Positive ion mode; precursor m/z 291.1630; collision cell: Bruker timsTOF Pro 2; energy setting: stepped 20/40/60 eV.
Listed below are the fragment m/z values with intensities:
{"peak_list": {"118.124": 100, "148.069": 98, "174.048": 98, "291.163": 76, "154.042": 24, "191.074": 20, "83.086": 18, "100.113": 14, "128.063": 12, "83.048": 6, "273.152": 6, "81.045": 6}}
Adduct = [M+H]+
Formula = C12H20F2N4O2
Smiles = CC(C)(C)C(CO)NC(=O)Nc1ccn(CC(F)F)n1
Name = 1-[1-(2,2-difluoroethyl)-1H-pyrazol-3-yl]-3-[(2S)-1-hydroxy-3,3-dimethylbutan-2-yl]urea
